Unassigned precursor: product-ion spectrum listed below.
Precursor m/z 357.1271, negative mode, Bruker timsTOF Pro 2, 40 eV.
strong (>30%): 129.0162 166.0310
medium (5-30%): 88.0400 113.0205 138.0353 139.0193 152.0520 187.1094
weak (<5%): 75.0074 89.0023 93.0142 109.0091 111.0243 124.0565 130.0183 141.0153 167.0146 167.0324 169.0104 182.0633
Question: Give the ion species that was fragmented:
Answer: [M-H]-
Question: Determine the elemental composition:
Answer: C16H20F2N2O5
Question: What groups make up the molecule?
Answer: carboxylic acid; amide; tertiary amine; benzene ring; morpholine; aryl fluoride
Question: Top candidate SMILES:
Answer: CN(CC(=O)O)CC1CN(C(=O)COc2ccc(F)cc2F)CCO1
Question: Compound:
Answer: 2-[({4-[2-(2,4-difluorophenoxy)acetyl]morpholin-2-yl}methyl)(methyl)amino]acetic acid
